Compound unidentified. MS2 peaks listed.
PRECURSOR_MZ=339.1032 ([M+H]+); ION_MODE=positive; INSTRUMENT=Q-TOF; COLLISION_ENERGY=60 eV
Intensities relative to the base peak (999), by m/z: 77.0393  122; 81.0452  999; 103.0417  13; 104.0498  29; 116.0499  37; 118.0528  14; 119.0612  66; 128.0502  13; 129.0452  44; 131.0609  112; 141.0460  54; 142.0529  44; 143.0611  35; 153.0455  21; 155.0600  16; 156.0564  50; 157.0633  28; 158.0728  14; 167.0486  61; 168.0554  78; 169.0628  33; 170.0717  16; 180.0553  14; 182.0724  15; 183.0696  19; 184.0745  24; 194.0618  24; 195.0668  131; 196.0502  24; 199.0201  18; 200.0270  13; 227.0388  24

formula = C16H14N6OS
name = N-[4-cyano-3-(methylsulfanyl)-1-phenyl-1H-pyrazol-5-yl]-2-(1H-pyrazol-1-yl)acetamide
smiles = CSc1nn(-c2ccccc2)c(NC(=O)Cn2cccn2)c1C#N
